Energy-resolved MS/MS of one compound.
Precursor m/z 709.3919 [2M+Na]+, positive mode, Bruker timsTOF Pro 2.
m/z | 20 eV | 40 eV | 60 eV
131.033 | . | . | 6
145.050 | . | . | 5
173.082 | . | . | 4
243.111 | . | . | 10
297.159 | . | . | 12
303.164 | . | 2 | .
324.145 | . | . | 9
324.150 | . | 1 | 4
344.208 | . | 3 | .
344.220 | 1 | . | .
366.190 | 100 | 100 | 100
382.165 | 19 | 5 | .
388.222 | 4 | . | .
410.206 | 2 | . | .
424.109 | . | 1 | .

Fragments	366.190 C18H25N5NaO2+
Formula	C18H25N5O2
Smiles	CCCOc1nc(C)ccc1C(=O)N1CCCC(Cn2ccnn2)C1
